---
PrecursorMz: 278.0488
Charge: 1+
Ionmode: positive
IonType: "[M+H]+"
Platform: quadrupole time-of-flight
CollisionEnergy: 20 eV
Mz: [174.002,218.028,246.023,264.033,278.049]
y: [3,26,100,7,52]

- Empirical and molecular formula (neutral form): C13H11NO4S
- Which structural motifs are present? ester, methoxy, benzene ring, thiazole
- Structure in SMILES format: COC(=O)c1nc(-c2ccc3c(c2)OCCO3)cs1
